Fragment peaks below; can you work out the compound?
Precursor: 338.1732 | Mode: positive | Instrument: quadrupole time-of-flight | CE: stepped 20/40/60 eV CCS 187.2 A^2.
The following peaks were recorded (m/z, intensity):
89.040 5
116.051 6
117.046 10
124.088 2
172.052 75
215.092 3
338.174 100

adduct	[M+H]+
precursor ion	C17H20N7O+
formula	C17H19N7O
rdbe	12
groups	amide, benzene ring
smiles	CC(C)c1nnc2n1CCN(C(=O)c1cnn(-c3ccccc3)n1)C2
